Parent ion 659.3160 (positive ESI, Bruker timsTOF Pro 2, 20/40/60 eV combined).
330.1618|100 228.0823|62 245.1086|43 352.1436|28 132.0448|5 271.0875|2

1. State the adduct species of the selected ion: [2M+H]+
2. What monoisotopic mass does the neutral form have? 329.1540
3. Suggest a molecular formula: C18H20FN3O2
4. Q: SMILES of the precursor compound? CC(C)NC(=O)NCc1cccc(NC(=O)c2ccc(F)cc2)c1
